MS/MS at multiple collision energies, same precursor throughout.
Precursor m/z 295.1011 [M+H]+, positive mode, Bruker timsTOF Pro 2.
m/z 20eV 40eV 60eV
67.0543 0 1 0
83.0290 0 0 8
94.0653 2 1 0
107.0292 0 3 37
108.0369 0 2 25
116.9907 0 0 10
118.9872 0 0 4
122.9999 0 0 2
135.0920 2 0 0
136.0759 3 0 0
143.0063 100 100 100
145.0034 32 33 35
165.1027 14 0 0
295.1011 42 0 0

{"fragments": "165.1027 C9H13N2O+, 143.0063 C7H5ClF+, 108.0369 C7H5F+, 107.0292 C7H4F+", "formula": "C15H16ClFN2O", "smiles": "CN(Cc1c(F)cccc1Cl)C(=O)C1(C#N)CCCC1"}
